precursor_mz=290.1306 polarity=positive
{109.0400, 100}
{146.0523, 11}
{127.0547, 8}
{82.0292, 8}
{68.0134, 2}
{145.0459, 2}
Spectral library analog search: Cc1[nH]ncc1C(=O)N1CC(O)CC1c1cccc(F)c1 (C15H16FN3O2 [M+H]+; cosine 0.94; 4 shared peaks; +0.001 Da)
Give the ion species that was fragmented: [M+H]+
Monoisotopic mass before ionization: 289.1227
Q: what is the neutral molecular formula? C15H16FN3O2
Fragment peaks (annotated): 146.0523 C10H7F+; 127.0547 C10H7+; 109.0400 C5H5N2O+; 82.0292 C4H4NO+
Proposed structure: c1n[nH]c(C)c1C(=O)N1CC(O)CC1c1ccc(F)cc1
Instrument: Bruker timsTOF Pro 2
Which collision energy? 60 eV
Collision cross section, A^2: 164.4
